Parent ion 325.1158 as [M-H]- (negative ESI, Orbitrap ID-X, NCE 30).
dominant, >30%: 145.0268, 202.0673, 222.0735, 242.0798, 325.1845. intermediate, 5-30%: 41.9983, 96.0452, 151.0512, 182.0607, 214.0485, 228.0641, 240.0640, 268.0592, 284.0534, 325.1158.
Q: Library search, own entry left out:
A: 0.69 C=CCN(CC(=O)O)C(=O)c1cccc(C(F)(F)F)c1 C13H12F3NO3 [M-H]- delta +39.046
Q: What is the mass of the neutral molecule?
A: 326.1242
Q: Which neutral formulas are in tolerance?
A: C13H24ClFN2O2S (-0.1 ppm), C13H18N4O6 (+1.4 ppm), C16H17F3N2O2 (-3.5 ppm); 27 CHNOPSFCl formulas within 5 ppm
Q: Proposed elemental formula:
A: C16H17F3N2O2
Q: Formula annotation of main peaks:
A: 242.0798 C12H11F3NO-, 222.0735 C12H10F2NO-, 202.0673 C12H9FNO-, 151.0512 C7H7N2O2-, 145.0268 C7H4F3-
Q: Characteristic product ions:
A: 41.9983 = cyanate
Q: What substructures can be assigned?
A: amide, benzene ring, pyrrolidine, trifluoromethyl
Q: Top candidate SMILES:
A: C(=O)(c1cccc(C(F)(F)F)c1)N1CCCC1C(=O)NC1CC1
